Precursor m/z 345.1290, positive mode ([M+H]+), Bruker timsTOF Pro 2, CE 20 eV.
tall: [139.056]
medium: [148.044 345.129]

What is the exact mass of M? 344.1206. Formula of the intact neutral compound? C15H21FN2O4S. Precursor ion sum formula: C15H22FN2O4S+. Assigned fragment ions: 148.044 C5H10NO2S+, 139.056 C8H8FO+. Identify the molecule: 2-(1,1-dioxo-1lambda6-thiomorpholin-4-yl)-N-[(3-fluoro-4-methoxyphenyl)methyl]-N-methylacetamide. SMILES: COc1ccc(CN(C)C(=O)CN2CCS(=O)(=O)CC2)cc1F.
